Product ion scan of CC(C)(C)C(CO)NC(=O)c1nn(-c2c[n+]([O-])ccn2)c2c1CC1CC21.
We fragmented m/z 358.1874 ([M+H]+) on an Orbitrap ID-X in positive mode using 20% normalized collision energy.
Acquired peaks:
strong (>30%): 358.1870 100.1120 259.0826 258.0987
medium (5-30%): 340.1766 270.0991 240.0882
weak (<5%): 241.0733
